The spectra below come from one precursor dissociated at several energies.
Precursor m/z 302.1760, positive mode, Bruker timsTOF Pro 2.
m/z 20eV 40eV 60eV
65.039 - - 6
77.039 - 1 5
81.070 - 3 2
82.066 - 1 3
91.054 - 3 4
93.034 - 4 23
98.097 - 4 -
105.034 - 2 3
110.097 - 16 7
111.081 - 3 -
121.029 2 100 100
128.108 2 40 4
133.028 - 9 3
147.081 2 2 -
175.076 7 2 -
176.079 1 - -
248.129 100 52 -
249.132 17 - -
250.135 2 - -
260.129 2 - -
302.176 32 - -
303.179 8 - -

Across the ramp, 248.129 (C14H18NO3+) is the base peak at the low end and 121.029 (C7H5O2+) at the high end.
- Adduct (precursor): [M+H]+
- Annotated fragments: 248.129 C14H18NO3+, 128.108 C7H14NO+, 121.029 C7H5O2+, 110.097 C7H12N+, 93.034 C6H5O+
- Predicted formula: C18H23NO3
- Proposed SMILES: O=C(c1ccccc1OCC1CC1)N1CCC2(CCOC2)C1
